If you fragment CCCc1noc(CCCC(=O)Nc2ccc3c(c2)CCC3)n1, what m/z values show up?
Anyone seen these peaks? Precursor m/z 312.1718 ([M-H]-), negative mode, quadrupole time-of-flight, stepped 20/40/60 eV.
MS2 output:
#mass/charge	Relative [%]
130.066	26
132.082	100
174.093	7
312.174	20
Collision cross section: 192.2
